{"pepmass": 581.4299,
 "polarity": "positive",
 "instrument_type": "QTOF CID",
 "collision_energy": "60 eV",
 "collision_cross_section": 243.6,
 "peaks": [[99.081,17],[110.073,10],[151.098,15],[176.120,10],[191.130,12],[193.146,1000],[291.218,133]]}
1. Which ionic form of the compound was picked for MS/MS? [2M+H]+
2. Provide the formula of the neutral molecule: C16H26N4O
3. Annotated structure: CC(C)(C)CC(=O)N1CCC(c2nncn2C2CC2)CC1
